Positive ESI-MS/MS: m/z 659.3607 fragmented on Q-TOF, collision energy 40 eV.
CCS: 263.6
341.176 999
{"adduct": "[2M+Na]+", "formula": "C17H23FN4O"}
